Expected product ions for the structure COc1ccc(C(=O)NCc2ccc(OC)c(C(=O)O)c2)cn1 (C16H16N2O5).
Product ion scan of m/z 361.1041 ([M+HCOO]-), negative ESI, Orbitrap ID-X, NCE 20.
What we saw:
tall (30-100%)	44.9977 [CHO2-] 151.0507 [C7H7N2O2-] 271.1095 [C15H15N2O3-]
